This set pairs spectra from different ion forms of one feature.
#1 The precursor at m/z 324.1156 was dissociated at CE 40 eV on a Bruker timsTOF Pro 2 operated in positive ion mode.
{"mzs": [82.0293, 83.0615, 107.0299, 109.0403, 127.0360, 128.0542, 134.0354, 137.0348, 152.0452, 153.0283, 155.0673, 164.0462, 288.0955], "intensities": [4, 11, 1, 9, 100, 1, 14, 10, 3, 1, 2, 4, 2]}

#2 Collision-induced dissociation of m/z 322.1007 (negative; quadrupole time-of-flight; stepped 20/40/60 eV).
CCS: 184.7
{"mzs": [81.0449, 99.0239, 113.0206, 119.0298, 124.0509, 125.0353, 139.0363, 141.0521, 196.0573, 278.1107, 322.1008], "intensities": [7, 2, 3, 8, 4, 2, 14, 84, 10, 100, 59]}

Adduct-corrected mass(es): 323.1083 from 324.1156 as [M+H]+; 323.1080 from 322.1007 as [M-H]-.
FORMULA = C15H15F2N3O3
FRAGMENTS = from the [M-H]- precursor, 278.1107 C14H14F2N3O-, 141.0521 C8H7F2-, 139.0363 C8H5F2-, 119.0298 C8H4F-, 81.0449 C4H5N2-
SMILES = CC(CNC(=O)c1c(C(=O)O)cnn1C)c1cc(F)cc(F)c1
